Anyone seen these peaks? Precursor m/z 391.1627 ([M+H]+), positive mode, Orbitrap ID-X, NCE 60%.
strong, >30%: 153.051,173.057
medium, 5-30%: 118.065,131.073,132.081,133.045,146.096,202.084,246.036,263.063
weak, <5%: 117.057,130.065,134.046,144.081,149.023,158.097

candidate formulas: C21H21F3N2O2 (-0.2 ppm), C16H27N2O7P (-0.4 ppm), C13H23ClF4N6O (-1.0 ppm), C17H31N2O2PS2 (-2.6 ppm), C19H26F3O3P (-4.5 ppm); 60 CHNOPSFCl formulas within 5 ppm
formula: C21H21F3N2O2
class: Organoheterocyclic compounds / Benzoxazines
smiles: c1(CCN2CCC3(CC2)OC(=O)Nc2ccccc23)ccc(C(F)(F)F)cc1
